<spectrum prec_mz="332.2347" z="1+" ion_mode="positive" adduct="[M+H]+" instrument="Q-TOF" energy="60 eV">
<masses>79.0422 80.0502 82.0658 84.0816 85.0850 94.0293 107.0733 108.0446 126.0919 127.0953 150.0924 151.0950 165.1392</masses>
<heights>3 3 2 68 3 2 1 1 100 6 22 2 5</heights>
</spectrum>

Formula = C19H29N3O2
Name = N-cyclopropyl-N-({1-[4-(2-methylpropyl)-1H-pyrrole-2-carbonyl]pyrrolidin-2-yl}methyl)acetamide
Smiles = CC(=O)N(CC1CCCN1C(=O)c1cc(CC(C)C)c[nH]1)C1CC1
